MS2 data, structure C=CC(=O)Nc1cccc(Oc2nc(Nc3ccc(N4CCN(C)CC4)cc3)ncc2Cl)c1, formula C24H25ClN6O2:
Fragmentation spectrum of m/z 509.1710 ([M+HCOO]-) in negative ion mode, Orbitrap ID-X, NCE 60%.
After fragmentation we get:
<mzs>120.0451 162.0556 108.0451 215.1295 187.0508 318.1116 186.0668 157.0642</mzs>
<intensities>1000 822 302 295 117 102 44 28</intensities>
<ion>"C7H6NO-" "C9H8NO2-" "C6H6NO-" "" "" "C15H17ClN5O-" "C10H8N3O-" ""</ion>
